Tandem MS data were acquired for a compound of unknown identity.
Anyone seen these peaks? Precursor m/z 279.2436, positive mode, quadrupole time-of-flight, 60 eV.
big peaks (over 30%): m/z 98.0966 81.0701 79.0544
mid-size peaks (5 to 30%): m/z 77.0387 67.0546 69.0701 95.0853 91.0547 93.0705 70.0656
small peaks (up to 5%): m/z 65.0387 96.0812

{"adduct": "[M+H]+", "formula": "C17H30N2O", "smiles": "O=C(CC(C1CCC1)C1CCC1)N1CCC(C)C(N)C1"}
